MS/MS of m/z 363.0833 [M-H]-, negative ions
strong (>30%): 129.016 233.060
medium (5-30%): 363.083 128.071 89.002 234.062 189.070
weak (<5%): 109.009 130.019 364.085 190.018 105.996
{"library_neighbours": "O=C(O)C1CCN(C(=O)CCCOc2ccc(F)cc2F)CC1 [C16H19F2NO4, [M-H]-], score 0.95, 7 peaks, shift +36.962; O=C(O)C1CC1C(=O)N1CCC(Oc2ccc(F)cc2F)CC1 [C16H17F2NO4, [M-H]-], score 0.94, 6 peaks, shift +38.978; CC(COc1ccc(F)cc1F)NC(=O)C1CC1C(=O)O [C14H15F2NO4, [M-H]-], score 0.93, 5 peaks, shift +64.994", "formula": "C14H18F2N2O5S", "precursor_ion": "C14H17F2N2O5S-", "fragments": "233.060 C8H13N2O4S-; 189.070 C7H13N2O2S-; 129.016 C6H3F2O-; 128.071 C6H10NO2-; 89.002 C6HO-", "rdbe": "6", "smiles": "O=C(O)C1CCN(S(=O)(=O)NCCOc2ccc(F)cc2F)CC1", "name": "1-{[2-(2,4-difluorophenoxy)ethyl]sulfamoyl}piperidine-4-carboxylic acid", "instrument": "Bruker timsTOF Pro 2", "collision_energy": "20/40/60 eV combined", "ccs": "184.9"}
